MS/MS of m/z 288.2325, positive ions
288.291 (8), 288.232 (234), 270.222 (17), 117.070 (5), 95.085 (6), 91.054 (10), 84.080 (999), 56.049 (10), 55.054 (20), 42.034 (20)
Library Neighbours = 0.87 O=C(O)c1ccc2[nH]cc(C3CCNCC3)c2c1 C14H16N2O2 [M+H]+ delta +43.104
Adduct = [M+H]+
Candidate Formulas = C19H29NO (+1.1 ppm), C16H30FNO2 (-2.9 ppm)
Formula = C19H29NO
Groups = alcohol; tertiary amine; benzene ring; pyrrolidine
Smiles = OC(CCN1CCCC1)(c1ccccc1)C1CCCCC1
Name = PROCYCLIDINE
Instrument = Orbitrap ID-X
Collision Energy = stepped or merged NCE 20/30/60
